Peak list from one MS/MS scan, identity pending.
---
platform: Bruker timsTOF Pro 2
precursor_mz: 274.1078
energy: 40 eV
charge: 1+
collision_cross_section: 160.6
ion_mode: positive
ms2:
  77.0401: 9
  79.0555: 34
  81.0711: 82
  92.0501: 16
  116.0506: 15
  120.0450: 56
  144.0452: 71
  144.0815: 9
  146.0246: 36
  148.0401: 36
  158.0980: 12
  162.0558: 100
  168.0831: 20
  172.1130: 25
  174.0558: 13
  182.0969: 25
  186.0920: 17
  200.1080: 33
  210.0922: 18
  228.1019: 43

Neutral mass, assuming [M+H-NH3]+: 274.1078 + 16.0193 = 290.1271 Da.
28 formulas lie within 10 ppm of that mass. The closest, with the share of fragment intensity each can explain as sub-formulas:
C8H18N8O2S -0.9 ppm, 74%
C15H18N2O4 +1.4 ppm, 100%
C9H19N6O3P +5.0 ppm, 84%
C8H15FN8O3 +6.7 ppm, 95%
C13H15FN6O -7.1 ppm, 100%
Equal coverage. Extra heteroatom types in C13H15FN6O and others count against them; C15H18N2O4 stands (+1.4 ppm, RDBE 8).
Explaining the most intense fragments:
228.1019 C14H14NO2+, loss of formic acid (or H2O + CO) (CH2O2)
200.1080 C13H14NO+, loss of C2H2O3
162.0558 C9H8NO2+, loss of C6H8O2
148.0401 C8H6NO2+, loss of C7H10O2
146.0246 C8H4NO2+, loss of C7H12O2
144.0452 C9H6NO+, loss of C6H10O3
120.0450 C7H6NO+, loss of C8H10O3
81.0711 C6H9+, loss of C9H7NO4
79.0555 C6H7+, loss of C9H9NO4
Bond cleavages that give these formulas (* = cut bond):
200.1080 *c1ccccc1NC(=O)CC1(*)CCCC1
162.0558 *CC(=O)Nc1ccccc1C(*)=O
148.0401 *C(=O)Nc1ccccc1C(*)=O
146.0246 *C(=O)Nc1ccccc1C(*)=O
Our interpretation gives 1-{[(2-carbamoylphenyl)carbamoyl]methyl}cyclopentane-1-carboxylic acid (C15H18N2O4): NC(=O)c1ccccc1NC(=O)CC1(C(=O)O)CCCC1
